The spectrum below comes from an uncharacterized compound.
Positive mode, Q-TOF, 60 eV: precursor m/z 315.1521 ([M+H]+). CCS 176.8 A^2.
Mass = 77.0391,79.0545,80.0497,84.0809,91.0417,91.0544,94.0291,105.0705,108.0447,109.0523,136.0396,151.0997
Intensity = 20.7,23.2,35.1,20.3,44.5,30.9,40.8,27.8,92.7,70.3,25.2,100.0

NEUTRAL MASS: 314.1442
FORMULA: C15H20F2N2O3
RDBE: 6
SMILES: CC(C)Cc1cc(C(=O)N2CC(F)(F)CC2CO)cc(O)n1
